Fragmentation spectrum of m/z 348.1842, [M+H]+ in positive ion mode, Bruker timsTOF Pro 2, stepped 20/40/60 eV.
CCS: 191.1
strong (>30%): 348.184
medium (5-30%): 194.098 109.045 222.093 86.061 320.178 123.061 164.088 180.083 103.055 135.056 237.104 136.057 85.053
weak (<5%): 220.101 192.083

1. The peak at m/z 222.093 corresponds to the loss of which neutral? C5H10N4
2. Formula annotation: C17H22FN5O2
3. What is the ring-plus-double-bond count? 9
4. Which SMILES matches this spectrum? CC(C)(C)c1nnnn1CC(=O)N1CCOC(c2ccc(F)cc2)C1
